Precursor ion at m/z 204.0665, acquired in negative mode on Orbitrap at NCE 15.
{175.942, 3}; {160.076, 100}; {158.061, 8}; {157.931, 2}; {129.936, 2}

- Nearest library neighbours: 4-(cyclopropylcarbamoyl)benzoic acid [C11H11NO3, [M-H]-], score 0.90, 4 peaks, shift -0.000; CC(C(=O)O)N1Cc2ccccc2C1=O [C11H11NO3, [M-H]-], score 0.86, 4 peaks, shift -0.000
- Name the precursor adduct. [M-H]-
- Elemental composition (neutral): C11H11NO3
- Loss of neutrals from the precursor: CO2 (carbon dioxide) to 160.076, CH2O2 (formic acid (or H2O + CO)) to 158.061
- Write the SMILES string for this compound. CN1CC(C(=O)O)c2ccccc2C1=O
